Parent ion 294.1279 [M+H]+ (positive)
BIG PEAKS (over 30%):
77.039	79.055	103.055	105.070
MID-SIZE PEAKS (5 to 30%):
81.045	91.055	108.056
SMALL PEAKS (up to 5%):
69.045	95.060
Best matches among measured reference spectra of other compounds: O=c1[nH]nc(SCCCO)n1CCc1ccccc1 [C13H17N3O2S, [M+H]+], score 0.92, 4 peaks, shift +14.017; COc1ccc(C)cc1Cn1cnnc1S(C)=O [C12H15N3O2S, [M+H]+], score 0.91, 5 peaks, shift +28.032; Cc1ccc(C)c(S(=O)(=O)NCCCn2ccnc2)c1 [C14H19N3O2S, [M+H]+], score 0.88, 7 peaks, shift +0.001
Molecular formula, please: C14H19N3O2S
Substructures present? sulfonamide, benzene ring, pyrazole
Putative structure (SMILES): Cc1ccc(C)c(S(=O)(=O)NC(C)Cn2cccn2)c1
Instrument: Bruker timsTOF Pro 2
Which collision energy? 60 eV
Collision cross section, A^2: 164.3
